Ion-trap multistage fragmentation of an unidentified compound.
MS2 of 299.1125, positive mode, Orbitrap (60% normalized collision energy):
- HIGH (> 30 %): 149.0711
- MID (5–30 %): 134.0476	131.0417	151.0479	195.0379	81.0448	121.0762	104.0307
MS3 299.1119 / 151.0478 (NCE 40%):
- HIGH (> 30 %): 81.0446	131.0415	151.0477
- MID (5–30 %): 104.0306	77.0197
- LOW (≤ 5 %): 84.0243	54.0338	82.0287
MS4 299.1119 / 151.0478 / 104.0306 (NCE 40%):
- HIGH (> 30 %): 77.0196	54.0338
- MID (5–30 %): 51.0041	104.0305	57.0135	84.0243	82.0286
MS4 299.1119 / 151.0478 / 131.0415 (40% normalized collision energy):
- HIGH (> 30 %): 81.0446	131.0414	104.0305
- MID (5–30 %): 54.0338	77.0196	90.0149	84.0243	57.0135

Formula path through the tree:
C13H14F3N4O+, minus C8H8N2O gives C5H6F3N2+, minus CH2FN gives C4H4F2N+
C13H14F3N4O+, minus C8H8N2O gives C5H6F3N2+, minus FH gives C5H5F2N2+
Precursor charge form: [M+H]+
Predicted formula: C13H13F3N4O
Candidate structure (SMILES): c1cn(CC(F)(F)F)nc1C(=O)Nc1cnccc1CC
